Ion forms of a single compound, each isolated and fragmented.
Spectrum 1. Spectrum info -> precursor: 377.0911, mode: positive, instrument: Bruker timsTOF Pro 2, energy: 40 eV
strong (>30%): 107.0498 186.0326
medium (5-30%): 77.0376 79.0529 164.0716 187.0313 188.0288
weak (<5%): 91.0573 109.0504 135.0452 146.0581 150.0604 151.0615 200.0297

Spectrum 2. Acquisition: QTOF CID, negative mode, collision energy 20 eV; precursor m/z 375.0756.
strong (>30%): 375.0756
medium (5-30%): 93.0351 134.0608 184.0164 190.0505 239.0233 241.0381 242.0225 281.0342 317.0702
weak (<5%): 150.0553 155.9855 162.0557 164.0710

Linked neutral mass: 376.0838 from 377.0911 as [M+H]+, 376.0829 from 375.0756 as [M-H]-
- what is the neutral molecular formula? C18H17ClN2O5
- Can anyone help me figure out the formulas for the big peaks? from the [M+H]+ precursor, 186.0326 C8H9ClNO2+; 164.0716 C9H10NO2+; 107.0498 C7H7O+; 79.0529 C6H7+; 77.0376 C6H5+
- Any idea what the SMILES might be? O=C(COc1ccccc1)NCC(=O)Nc1cc2c(cc1Cl)OCCO2
- Known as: N-{[(7-chloro-2,3-dihydro-1,4-benzodioxin-6-yl)carbamoyl]methyl}-2-phenoxyacetamide
